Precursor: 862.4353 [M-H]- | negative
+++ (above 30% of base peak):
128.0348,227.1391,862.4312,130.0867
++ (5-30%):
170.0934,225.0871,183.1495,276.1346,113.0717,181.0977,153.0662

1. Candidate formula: C44H61N7O11
2. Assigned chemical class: Organic acids and derivatives > Carboxylic acids and derivatives > Amino acids, peptides, and analogues
3. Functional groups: carboxylic acid; amide; phenol; primary amine; benzene ring; pyrrolidine
4. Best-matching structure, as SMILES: CCC(C)C(NC(=O)C1CCCN1C(=O)C(CCC(=O)O)NC(=O)C(NC(=O)C(Cc1ccccc1)NC(=O)C1CCCN1C(=O)C(N)Cc1ccc(O)cc1)C(C)C)C(=O)O
5. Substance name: H-Tyr-Pro-Phe-Val-Glu-Pro-Ile-OH
6. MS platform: Orbitrap ID-X
7. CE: NCE 20/45/60 merged
